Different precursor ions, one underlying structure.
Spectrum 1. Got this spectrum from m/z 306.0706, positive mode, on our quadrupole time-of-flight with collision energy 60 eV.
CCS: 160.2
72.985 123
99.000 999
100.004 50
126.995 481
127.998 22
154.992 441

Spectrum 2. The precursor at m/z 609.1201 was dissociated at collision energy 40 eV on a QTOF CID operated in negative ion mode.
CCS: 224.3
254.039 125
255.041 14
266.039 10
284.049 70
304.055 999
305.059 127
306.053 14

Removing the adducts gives 305.0633 from 306.0706 as [M+H]+; 305.0637 from 609.1201 as [2M-H]-.
Formula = C13H14ClF2NO3
Fragments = from the [2M-H]- precursor, 304.055 C13H13ClF2NO3-; 284.049 C13H12ClFNO3-; 254.039 C12H10ClFNO2-
Smiles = O=C(c1cc(O)ccc1Cl)N1CCC(F)(F)C(CO)C1
